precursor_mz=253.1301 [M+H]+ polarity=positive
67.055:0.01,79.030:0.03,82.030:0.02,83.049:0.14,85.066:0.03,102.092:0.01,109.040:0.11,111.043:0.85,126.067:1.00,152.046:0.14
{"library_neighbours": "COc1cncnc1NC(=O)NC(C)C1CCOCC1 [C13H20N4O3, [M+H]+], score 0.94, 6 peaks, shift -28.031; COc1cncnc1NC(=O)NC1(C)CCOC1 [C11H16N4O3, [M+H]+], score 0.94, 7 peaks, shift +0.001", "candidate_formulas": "C11H16N4O3 (+2.3 ppm), C9H18F2N4S (+3.2 ppm), C6H17ClN8O (+5.7 ppm), C9H13FN8 (-7.5 ppm), C10H20O7 (+7.6 ppm); 11 CHNOPSFCl formulas within 10 ppm", "formula": "C11H16N4O3", "fragments": "152.046 C6H6N3O2+; 126.067 C5H8N3O+; 111.043 C6H7O2+; 109.040 C5H5N2O+; 83.049 C5H7O+", "rdbe": "6", "smiles": "COc1cncnc1NC(=O)NCC1CCCO1", "instrument": "Bruker timsTOF Pro 2", "collision_energy": "40 eV", "ccs": "153.1"}
